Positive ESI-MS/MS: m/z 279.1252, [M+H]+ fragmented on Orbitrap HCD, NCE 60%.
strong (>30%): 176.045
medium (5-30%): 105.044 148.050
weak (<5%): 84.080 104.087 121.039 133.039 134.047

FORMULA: C13H15FN4O2
SMILES: N1(C(=O)Nc2cnc3c(c2)CNC3=O)CCCC(F)C1
